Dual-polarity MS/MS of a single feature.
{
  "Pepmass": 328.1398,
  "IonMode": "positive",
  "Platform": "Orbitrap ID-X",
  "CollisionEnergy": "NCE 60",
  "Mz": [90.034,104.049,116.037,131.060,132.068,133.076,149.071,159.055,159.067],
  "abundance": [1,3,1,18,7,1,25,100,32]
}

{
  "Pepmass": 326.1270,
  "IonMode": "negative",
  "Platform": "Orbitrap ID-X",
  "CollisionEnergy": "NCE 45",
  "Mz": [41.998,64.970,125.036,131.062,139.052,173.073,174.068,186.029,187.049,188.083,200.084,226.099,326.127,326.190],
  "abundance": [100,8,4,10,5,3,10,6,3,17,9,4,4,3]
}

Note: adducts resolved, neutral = 327.1325 from 328.1398 as [M+H]+, 327.1343 from 326.1270 as [M-H]-.
{"formula": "C16H17N5O3", "fragments": "from the [M+H]+ precursor, 159.055 C9H7N2O+, 132.068 C8H8N2+, 131.060 C8H7N2+, 104.049 C7H6N+", "smiles": "CN1C(=O)NC2(CCN(C(=O)c3ccc4c(c3)ncn4C)C2)C1=O"}
